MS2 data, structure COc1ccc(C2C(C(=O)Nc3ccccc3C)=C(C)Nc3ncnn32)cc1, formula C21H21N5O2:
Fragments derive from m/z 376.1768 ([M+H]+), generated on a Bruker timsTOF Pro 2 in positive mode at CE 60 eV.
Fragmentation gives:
109.0511;100
111.0305;100
142.0417;31
157.0653;26
185.0604;22
198.0907;21
170.0365;12
128.0619;10
